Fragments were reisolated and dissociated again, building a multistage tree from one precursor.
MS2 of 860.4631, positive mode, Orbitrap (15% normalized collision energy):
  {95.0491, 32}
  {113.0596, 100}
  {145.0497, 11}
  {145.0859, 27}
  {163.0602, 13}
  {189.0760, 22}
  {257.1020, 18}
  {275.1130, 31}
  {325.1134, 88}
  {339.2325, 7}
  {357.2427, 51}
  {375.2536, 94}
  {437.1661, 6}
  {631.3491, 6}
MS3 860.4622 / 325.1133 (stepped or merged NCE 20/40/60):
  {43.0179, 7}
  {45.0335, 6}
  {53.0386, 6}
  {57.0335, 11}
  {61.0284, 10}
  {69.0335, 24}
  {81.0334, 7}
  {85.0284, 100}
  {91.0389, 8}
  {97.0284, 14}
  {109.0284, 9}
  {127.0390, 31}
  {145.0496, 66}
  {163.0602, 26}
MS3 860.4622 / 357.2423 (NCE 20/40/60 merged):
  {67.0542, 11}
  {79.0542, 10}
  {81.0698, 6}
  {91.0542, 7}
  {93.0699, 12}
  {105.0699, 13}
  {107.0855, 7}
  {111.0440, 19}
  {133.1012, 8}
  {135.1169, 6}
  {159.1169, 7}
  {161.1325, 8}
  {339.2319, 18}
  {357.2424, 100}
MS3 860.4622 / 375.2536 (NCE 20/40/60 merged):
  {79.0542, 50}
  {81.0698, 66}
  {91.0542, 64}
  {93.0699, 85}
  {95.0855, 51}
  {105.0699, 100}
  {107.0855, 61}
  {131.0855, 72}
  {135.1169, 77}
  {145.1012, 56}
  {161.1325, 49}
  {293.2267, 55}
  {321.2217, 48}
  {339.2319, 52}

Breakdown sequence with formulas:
C42H70NO17+, minus C30H49NO7 gives C12H21O10+
C42H70NO17+, minus C19H37NO14 gives C23H33O3+
C42H70NO17+, minus C19H35NO13 gives C23H35O4+
adduct: [M+NH4]+
formula: C42H66O17
smiles: O(C1OC(COC2OC(CO)C(O)C(O)C2O)C(O)C(O)C1O)C1C(C)OC(OC2CCC3(C)C(CCC4C3CCC3(C)C(C5=CC(=O)OC5)CCC43O)C2)CC1OC
name: Echujin
reported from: Nerium oleander
